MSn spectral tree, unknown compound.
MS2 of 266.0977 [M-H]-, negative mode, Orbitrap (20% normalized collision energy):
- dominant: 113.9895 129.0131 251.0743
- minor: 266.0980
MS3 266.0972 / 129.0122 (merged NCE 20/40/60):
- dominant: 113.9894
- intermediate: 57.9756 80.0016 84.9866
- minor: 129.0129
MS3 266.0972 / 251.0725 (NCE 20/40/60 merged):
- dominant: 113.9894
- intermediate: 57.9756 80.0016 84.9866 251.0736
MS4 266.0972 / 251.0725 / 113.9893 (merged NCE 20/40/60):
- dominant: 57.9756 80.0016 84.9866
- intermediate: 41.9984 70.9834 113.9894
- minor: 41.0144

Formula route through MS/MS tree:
C12H16N3O2S-, minus C8H11NO gives C4H5N2OS-
C12H16N3O2S-, minus CH3 gives C11H13N3O2S-, minus C8H11NO gives C3H2N2OS-
Provide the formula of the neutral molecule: C12H17N3O2S
Identify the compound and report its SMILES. COc1cnc(NC(=O)NCC2CC=CCC2)s1
